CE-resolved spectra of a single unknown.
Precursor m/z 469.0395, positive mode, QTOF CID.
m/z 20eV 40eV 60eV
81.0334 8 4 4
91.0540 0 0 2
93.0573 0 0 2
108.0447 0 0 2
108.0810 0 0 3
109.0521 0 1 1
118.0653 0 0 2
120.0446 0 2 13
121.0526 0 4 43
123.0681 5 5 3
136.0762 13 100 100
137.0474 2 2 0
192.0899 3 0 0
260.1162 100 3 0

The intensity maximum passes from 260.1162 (C14H16N2O3+) at low energy to 136.0762 (C8H10NO+) at high energy.
What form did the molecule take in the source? [M+H]+
Give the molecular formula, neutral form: C20H18Cl2N2O5S
Structure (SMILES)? COc1ccccc1N(CC(=O)NCc1ccco1)S(=O)(=O)c1cc(Cl)ccc1Cl
